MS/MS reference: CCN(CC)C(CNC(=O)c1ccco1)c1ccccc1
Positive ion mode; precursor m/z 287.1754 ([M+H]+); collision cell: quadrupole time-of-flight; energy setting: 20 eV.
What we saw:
74.0967(0.032) 95.0133(0.162) 146.0605(0.032) 171.0812(0.055) 214.0869(1.000) 287.1760(0.048)
CCS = 166.0
